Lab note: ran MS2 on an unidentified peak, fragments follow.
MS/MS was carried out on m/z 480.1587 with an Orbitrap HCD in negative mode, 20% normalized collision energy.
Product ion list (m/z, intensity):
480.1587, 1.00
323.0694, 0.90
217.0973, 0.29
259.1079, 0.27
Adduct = [M-H]-
Neutral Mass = 481.1671
Precursor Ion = C25H26N3O5S-
Fragments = 323.0694 C14H15N2O5S-; 259.1079 C14H15N2O3-; 217.0973 C12H13N2O2-
Formula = C25H27N3O5S
Rdbe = 14
Groups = amide, methoxy, sulfonamide, benzene ring
Smiles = CC(=O)Nc1onc(CC)c1-c1ccc(OC)c(S(=O)(=O)N2CC=C(c3ccccc3)CC2)c1
Name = N-(3-ETHYL-4-{4-METHOXY-3-[(4-PHENYL-1,2,3,6-TETRAHYDROPYRIDIN-1-YL)SULFONYL]PHENYL}-1,2-OXAZOL-5-YL)ACETAMIDE
